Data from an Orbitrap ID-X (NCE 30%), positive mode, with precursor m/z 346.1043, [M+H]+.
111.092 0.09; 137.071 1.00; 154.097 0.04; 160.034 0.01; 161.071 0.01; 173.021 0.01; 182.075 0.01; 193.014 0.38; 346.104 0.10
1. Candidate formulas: C17H19N3OS2 (+0.2 ppm), C19H14F3NO2 (-1.9 ppm), C14H20NO7P (-2.1 ppm), C14H17F2N3O3S (+3.3 ppm); 38 CHNOPSFCl formulas within 5 ppm
2. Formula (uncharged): C17H19N3OS2
3. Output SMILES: Cc1nn(C)c(C)c1C(=O)NCCc1ccc(-c2cccs2)s1
